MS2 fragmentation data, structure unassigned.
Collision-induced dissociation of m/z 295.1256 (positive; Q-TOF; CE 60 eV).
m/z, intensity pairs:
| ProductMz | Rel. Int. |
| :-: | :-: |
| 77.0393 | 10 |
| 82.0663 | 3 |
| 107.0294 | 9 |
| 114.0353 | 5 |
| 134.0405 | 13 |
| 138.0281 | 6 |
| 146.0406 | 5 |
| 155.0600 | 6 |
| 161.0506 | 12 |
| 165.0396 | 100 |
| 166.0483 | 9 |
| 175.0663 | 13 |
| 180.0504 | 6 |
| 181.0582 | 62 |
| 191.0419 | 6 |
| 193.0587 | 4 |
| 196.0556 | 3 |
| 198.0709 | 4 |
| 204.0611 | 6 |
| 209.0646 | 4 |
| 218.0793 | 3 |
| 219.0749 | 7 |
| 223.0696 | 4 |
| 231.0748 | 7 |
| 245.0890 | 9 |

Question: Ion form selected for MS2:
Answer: [M+H]+
Question: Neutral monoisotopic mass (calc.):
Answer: 294.1180
Question: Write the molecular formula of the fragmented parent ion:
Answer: C15H17F2N2O2+
Question: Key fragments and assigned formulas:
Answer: 181.0582 C9H7F2N2+; 175.0663 C10H8FN2+; 165.0396 C9H5F2N+
Question: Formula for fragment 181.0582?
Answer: C9H7F2N2+
Question: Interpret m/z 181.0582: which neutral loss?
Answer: C6H10O2
Question: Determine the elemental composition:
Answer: C15H16F2N2O2
Question: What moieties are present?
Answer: alcohol; aniline nitrogen; benzene ring; pyridine; aryl fluoride
Question: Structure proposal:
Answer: OC1(CNc2ccnc3c(F)ccc(F)c23)CCOCC1
